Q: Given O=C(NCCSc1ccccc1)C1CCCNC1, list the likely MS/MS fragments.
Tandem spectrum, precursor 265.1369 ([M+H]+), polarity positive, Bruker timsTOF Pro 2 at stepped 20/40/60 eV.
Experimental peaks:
**below 5%** 154.0688	155.1185	166.0688	236.1109
**5-30%** 135.0268
**above 30% of base peak** 84.0816	109.0112	112.0762	137.0424	265.1376
